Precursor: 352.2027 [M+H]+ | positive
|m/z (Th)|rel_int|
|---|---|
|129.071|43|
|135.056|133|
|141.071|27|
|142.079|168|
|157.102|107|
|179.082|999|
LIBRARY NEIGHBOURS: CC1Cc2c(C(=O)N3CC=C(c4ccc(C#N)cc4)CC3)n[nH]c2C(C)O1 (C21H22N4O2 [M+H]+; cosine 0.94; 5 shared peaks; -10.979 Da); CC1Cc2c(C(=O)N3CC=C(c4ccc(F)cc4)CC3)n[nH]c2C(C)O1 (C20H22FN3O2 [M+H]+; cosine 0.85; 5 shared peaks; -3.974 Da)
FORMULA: C21H25N3O2
PRECURSOR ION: C21H26N3O2+
SMILES: Cc1cccc(C2=CCN(C(=O)c3n[nH]c4c3CC(C)OC4C)CC2)c1
INSTRUMENT: Bruker timsTOF Pro 2
COLLISION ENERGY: 40 eV
CCS: 194.5
